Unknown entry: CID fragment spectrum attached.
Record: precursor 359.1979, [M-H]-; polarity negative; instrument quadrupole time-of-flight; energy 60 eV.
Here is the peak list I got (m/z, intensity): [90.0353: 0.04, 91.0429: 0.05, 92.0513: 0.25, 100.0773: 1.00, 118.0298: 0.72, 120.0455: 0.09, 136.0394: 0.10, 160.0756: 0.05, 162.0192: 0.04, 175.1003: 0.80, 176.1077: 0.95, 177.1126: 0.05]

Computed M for [M-H]-: 359.1979 + 1.0073 = 360.2052
Taking C20H28N2O4 from the 41 candidates at 10 ppm (+0.7 ppm error, RDBE 8).
Top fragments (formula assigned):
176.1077 C11H14NO-, loss of C9H13NO3
175.1003 C11H13NO-, loss of C9H14NO3
160.0756 C10H10NO-, loss of C10H17NO3
136.0394 C7H6NO2-, loss of C13H21NO2
120.0455 C7H6NO-, loss of C13H21NO3
118.0298 C7H4NO-, loss of C13H23NO3
100.0773 C5H10NO-, loss of C15H17NO3
92.0513 C6H6N-, loss of C14H21NO4
91.0429 C6H5N-, loss of C14H22NO4
Everything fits 2-(2-oxoazepan-1-yl)ethyl 3-(2,2-dimethylpropanamido)benzoate, C20H28N2O4, SMILES CC(C)(C)C(=O)Nc1cccc(C(=O)OCCN2CCCCCC2=O)c1.
